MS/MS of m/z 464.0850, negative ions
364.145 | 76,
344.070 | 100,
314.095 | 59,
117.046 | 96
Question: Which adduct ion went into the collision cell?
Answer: [M+Cl]-
Question: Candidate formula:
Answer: C21H20FN3O4S
Question: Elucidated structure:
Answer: CCOc1ccc2ccccc2c1C(=O)Nc1cc2c(cc1F)N(C)S(=O)(=O)N2C
Question: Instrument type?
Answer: Orbitrap ID-X
Question: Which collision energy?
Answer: stepped or merged NCE 20/30/60
